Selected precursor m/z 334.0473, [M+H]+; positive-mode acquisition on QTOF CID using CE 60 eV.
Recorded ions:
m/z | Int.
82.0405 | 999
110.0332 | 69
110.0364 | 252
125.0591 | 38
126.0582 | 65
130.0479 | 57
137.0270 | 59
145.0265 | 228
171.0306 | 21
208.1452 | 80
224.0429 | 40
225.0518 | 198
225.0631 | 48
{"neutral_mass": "333.0395", "precursor_ion": "C12H11F3N3O3S+", "fragments": "145.0265 C7H4F3+, 110.0332 C4H4N3O+, 82.0405 C3H4N3+", "formula": "C12H10F3N3O3S", "groups": "methoxy, aniline nitrogen, sulfonamide, benzene ring, pyrimidine, trifluoromethyl", "smiles": "COc1cnc(NS(=O)(=O)c2ccc(C(F)(F)F)cc2)nc1"}
